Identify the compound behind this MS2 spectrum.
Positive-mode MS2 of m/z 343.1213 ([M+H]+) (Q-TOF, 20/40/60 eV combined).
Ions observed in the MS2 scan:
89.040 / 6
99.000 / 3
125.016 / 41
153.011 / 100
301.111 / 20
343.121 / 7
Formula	C19H19ClN2O2
Smiles	CC(=O)N1CCCN(C(=O)c2ccc(C)c(Cl)c2)c2ccccc21
